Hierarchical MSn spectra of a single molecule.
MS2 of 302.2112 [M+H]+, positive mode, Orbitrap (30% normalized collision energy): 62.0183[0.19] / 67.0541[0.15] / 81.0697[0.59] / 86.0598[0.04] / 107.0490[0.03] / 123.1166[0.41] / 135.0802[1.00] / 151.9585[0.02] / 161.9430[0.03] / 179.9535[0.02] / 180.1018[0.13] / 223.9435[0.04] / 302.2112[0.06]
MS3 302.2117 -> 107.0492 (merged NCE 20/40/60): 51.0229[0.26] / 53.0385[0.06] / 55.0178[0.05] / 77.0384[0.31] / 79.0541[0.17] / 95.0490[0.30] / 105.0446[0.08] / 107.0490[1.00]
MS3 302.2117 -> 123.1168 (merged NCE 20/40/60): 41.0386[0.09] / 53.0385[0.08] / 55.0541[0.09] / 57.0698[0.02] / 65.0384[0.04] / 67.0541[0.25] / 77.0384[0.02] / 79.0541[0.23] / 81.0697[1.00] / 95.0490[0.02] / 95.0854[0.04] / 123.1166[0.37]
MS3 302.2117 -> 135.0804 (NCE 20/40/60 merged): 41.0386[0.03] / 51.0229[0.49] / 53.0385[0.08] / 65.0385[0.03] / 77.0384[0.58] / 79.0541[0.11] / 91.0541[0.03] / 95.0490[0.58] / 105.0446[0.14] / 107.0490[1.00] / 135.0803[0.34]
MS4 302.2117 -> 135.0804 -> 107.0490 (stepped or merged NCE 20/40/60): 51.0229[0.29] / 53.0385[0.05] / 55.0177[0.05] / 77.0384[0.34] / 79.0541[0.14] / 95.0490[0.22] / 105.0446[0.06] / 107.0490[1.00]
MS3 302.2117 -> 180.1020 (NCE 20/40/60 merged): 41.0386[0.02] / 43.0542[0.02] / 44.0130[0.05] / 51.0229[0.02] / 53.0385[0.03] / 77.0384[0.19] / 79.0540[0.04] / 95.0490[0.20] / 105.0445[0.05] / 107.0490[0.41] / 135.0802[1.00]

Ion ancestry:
C19H28NO2+ -(C12H21NO)-> C7H7O+
C19H28NO2+ -(C10H13NO2)-> C9H15+
C19H28NO2+ -(C10H17NO)-> C9H11O+ -(C2H4)-> C7H7O+
C19H28NO2+ -(C9H14)-> C10H14NO2+
Formula: C19H27NO2
Name: N-(1-bicyclo[2.2.1]hept-2-ylethyl)-2-phenoxybutanamide
Smiles: C1C2CCC1C(C(C)NC(=O)C(CC)Oc1ccccc1)C2
